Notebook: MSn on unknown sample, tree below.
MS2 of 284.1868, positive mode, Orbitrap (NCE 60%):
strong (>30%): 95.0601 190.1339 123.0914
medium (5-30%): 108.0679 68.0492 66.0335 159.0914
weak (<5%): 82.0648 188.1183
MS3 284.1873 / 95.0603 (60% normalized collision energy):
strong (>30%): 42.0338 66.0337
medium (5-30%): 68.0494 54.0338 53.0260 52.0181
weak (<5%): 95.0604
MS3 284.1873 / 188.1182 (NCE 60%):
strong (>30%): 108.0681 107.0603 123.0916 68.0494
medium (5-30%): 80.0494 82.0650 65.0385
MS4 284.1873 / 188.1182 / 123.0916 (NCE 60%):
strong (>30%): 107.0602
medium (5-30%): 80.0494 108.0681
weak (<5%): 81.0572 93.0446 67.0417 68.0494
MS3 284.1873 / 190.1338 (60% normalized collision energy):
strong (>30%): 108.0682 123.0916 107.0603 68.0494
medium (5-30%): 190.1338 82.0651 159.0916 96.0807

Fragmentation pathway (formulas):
C16H22N5+, minus C11H15N3 gives C5H7N2+
C16H22N5+, minus C5H8N2 gives C11H14N3+
C16H22N5+, minus C5H6N2 gives C11H16N3+
Adduct: [M+H]+
Formula: C16H21N5
Smiles: Cc1[nH]ncc1CN(C)c1nc(C2CC2)nc2c1CCC2
